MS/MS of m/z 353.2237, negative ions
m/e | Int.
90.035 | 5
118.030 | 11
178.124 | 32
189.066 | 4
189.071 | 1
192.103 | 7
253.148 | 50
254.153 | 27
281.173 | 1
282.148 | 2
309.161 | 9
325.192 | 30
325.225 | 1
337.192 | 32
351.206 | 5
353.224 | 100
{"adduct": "[M-H]-", "neutral_mass": "354.2307", "candidate_formulas": "C22H30N2O2 (+0.7 ppm), C19H31FN2O3 (-2.5 ppm), C17H31ClN6 (+3.1 ppm), C15H35N2O5P (+7.4 ppm); 29 CHNOPSFCl formulas within 10 ppm", "formula": "C22H30N2O2", "smiles": "CCN(CC)C(=O)c1cccc(NC(=O)C23CC4CC(CC(C4)C2)C3)c1", "name": "N-[3-(diethylcarbamoyl)phenyl]adamantane-1-carboxamide", "instrument": "Bruker timsTOF Pro 2", "collision_energy": "60 eV", "ccs": "197.8"}
